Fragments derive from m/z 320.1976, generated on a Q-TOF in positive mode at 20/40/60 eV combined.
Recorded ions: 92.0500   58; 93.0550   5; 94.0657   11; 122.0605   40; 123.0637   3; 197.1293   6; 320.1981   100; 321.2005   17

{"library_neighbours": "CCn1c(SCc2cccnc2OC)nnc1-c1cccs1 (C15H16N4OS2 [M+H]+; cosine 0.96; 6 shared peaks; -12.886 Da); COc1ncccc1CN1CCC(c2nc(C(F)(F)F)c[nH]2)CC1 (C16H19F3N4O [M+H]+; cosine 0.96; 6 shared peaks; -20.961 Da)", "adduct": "[M+H]+", "formula": "C17H25N3O3", "fragments": "122.0605 C7H8NO+, 94.0657 C6H8N+, 92.0500 C6H6N+", "smiles": "COc1ncccc1CN1CCC(C2OCCC2C(N)=O)CC1"}
